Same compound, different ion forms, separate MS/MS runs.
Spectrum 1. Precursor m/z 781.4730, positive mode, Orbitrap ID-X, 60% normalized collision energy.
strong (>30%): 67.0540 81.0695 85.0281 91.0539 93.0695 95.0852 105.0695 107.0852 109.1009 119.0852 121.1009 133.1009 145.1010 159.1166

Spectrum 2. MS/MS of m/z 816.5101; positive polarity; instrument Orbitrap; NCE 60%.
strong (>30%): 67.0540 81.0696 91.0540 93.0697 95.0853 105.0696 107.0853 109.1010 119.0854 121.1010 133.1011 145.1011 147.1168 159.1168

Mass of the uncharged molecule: 798.4763 from 781.4730 as [M+H-H2O]+; 798.4763 from 816.5101 as [M+NH4]+.
1. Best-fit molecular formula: C42H70O14
2. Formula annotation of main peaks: from the [M+H-H2O]+ precursor, 119.0852 C9H11+; 107.0852 C8H11+; 105.0695 C8H9+; 95.0852 C7H11+; 93.0695 C7H9+
3. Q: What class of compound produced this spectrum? Steroidal glycosides
4. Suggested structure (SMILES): C1CC2C(C)(C)C(OC3OC(CO)C(O)C(O)C3O)CC(O)C23CC32CCC3(C)C(C(CO)CCC=C(C)COC4OC(CO)C(O)C(O)C4O)CCC3(C)C12
